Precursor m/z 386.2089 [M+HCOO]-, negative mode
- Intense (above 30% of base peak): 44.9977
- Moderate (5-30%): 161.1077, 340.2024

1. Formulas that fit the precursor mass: C11H29FN7O2P (+0.8 ppm), C20H27N3O2 (+1.1 ppm), C10H28FN9OS (-4.3 ppm); 15 CHNOPSFCl formulas within 5 ppm
2. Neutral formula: C20H27N3O2
3. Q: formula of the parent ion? C21H28N3O4-
4. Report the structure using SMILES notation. O=C(Nc1ccccc1N1CCCC1)NC1C2CCOC2C12CCC2
5. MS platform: Orbitrap ID-X
6. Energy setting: NCE 20%
